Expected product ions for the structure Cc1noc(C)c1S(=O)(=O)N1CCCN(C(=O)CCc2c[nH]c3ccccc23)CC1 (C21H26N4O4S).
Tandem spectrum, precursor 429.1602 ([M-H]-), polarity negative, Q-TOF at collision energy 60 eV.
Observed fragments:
mz=63.965 int=4 / mz=64.972 int=41 / mz=72.046 int=18 / mz=94.030 int=17 / mz=94.033 int=8
mz=95.038 int=100 / mz=96.046 int=15 / mz=99.093 int=7 / mz=111.031 int=4 / mz=113.071 int=21
mz=141.103 int=64 / mz=142.066 int=6 / mz=159.000 int=23 / mz=201.033 int=3 / mz=205.065 int=40
mz=270.164 int=8
